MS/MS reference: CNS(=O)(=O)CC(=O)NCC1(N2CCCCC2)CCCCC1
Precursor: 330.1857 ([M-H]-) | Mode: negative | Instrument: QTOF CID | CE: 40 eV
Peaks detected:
78.9860: 0.233 <CH3O2S->
92.9896: 0.449 <CH3NO2S->
108.0129: 1.000 <C2H6NO2S->
Ion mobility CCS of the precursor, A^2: 179.0
